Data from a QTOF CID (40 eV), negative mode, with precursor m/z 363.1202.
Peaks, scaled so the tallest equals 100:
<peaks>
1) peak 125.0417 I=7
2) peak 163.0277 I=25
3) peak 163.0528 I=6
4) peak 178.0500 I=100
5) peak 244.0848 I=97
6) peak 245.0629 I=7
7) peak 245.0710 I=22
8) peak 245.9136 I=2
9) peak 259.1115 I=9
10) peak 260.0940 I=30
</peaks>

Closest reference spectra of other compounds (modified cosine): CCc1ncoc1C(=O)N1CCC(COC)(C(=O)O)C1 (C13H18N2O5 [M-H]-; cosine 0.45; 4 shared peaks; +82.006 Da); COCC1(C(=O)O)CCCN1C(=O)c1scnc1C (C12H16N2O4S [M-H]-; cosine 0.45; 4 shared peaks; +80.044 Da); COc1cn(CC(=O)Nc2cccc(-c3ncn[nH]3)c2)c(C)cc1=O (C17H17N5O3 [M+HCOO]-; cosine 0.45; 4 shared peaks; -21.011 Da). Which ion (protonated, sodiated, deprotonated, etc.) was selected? [M+HCOO]-. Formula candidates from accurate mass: C16H18N2O5 (+1.3 ppm), C11H21F3N2O3S (-1.6 ppm), C17H14N6O (-2.9 ppm), C8H23ClN6O3S (-6.6 ppm), C13H22N2O5S (-9.3 ppm); 57 CHNOPSFCl formulas within 10 ppm. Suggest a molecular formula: C16H18N2O5. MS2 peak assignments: 260.0940 C14H14NO4-; 178.0500 C9H8NO3-; 163.0528 C8H7N2O2-; 163.0277 C8H5NO3-. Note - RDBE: 9. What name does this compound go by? 4-(carbamoylmethoxy)-N-[2-(furan-2-yl)ethyl]-3-methoxybenzamide. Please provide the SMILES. COc1cc(C(=O)NCCc2ccco2)ccc1OCC(N)=O.
